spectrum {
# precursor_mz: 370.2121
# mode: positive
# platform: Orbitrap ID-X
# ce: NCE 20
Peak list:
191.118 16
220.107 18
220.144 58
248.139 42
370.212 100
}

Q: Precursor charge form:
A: [M+H]+
Q: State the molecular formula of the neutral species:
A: C21H27N3O3
Q: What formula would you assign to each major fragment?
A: 248.139 C13H18N3O2+; 220.144 C12H18N3O+; 220.107 C11H14N3O2+; 191.118 C11H15N2O+
Q: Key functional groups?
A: amide, benzene ring, pyrrolidine
Q: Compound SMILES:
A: Cc1ccc(C)c(OCC(=O)N2CCC3CCC32c2nnc(C(C)C)o2)c1
